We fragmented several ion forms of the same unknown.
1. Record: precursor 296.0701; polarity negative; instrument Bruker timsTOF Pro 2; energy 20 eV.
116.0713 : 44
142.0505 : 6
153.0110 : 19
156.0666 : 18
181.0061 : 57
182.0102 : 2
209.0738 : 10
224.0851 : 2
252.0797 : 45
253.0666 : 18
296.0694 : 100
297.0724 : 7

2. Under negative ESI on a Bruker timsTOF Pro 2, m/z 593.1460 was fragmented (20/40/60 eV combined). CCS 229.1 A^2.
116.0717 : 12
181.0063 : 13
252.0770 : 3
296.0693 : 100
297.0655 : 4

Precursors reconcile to 297.0774 from 296.0701 as [M-H]-, 297.0766 from 593.1460 as [2M-H]-.
{"formula": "C14H16ClNO4", "fragments": "from the [M-H]- precursor, 252.0797 C13H15ClNO2-; 181.0061 C9H6ClO2-; 156.0666 C7H10NO3-; 153.0110 C8H6ClO-; 116.0713 C5H10NO2-", "smiles": "Clc1ccc2c(c1)CC(C(=O)NC(C(=O)O)C(C)C)O2"}
